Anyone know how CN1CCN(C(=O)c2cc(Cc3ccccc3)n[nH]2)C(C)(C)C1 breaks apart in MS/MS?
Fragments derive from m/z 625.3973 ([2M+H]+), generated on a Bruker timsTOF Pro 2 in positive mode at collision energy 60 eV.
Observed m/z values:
msms:
  184.0879: 9
  185.0713: 7
  228.1138: 100
  313.2013: 6
